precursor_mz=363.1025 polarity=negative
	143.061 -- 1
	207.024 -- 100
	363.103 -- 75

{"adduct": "[M-H]-", "formula": "C17H20N2O5S", "groups": "carboxylic acid, sulfonamide, benzene ring, pyridine", "smiles": "O=C(O)C(CNS(=O)(=O)c1ccc2ncccc2c1)CC1CCOC1", "name": "2-[(oxolan-3-yl)methyl]-3-(quinoline-6-sulfonamido)propanoic acid", "instrument": "Bruker timsTOF Pro 2", "collision_energy": "20 eV", "ccs": "184.6"}
